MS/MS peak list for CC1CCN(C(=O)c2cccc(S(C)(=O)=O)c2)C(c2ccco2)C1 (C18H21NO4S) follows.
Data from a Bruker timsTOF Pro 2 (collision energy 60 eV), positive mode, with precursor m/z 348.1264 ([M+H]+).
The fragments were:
S above 30% of base peak: 183.011 [C8H7O3S+], 155.016 [C7H7O2S+], 81.033 [C5H5O+], 77.039 [C6H5+], 79.054 [C6H7+], 107.049 [C7H7O+], 91.055 [C7H7+], 109.011 [C6H5S+]. M 5-30%: 78.046 [C6H6+], 106.042 [C7H6O+], 105.034 [C7H5O+], 65.039 [C5H5+], 93.070 [C7H9+], 105.070 [C8H9+], 116.062 [C9H8+], 99.026 [C5H7S+], 104.026 [C7H4O+], 109.028, 81.070 [C6H9+], 138.013 [C7H6OS+].
